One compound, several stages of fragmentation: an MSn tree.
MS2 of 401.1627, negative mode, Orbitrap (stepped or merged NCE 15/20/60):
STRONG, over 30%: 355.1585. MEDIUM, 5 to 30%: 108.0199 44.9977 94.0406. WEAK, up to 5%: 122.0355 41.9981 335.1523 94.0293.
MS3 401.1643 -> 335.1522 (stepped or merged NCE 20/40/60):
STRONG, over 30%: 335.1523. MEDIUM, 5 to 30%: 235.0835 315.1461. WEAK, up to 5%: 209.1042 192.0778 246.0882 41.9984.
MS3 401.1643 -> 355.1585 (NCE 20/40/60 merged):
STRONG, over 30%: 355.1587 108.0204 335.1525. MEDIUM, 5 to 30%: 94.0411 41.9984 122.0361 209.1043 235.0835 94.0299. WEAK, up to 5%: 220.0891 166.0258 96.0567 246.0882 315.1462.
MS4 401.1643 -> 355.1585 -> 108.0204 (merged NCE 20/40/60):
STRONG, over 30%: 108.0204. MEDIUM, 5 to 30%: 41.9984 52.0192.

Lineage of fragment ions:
C17H23F2N4O5- -(CH3FO2)-> C16H20FN4O3-
C17H23F2N4O5- -(CH2O2)-> C16H21F2N4O3- -(C12H19F2NO2)-> C4H2N3O-
adduct: [M+HCOO]-
formula: C16H22F2N4O3
smiles: O=C(Nc1ccn(CC(=O)N2CCOCC2)n1)C1CCC(F)(F)CC1
name: 4,4-difluoro-N-{1-[2-(morpholin-4-yl)-2-oxoethyl]-1H-pyrazol-3-yl}cyclohexane-1-carboxamide
